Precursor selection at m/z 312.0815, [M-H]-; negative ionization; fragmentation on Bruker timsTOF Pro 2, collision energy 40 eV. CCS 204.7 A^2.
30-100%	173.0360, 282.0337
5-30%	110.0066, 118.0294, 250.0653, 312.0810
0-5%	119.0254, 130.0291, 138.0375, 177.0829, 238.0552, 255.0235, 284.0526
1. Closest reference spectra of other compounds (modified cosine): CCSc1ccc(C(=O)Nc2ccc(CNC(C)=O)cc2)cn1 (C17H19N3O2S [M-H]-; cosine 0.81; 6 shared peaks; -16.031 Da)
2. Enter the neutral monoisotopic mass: 313.0885
3. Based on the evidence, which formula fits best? C16H15N3O2S
4. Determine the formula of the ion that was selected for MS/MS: C16H14N3O2S-
5. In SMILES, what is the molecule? CCSc1ccc(C(=O)Nc2ccc3c(c2)C(=O)NC3)cn1
6. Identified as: 6-(ethylsulfanyl)-N-(3-oxo-2,3-dihydro-1H-isoindol-5-yl)pyridine-3-carboxamide
